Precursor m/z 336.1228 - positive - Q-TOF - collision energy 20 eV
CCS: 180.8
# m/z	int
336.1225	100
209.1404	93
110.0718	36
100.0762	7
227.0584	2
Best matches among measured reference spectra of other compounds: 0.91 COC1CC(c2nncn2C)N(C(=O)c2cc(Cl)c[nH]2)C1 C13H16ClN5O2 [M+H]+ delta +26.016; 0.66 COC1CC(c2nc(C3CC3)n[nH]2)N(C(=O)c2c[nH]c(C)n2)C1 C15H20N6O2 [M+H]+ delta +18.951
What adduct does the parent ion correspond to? [M+H]+
Give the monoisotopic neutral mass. 335.1149
Candidate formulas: C18H19F2NOS (-0.1 ppm), C15H18ClN5O2 (+1.9 ppm), C13H17ClF3N5 (+9.1 ppm); 67 CHNOPSFCl formulas within 10 ppm
From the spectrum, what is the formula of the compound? C15H18ClN5O2
Propose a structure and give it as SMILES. COC1CC(c2nnc3n2CCC3)N(C(=O)c2cc(Cl)c[nH]2)C1
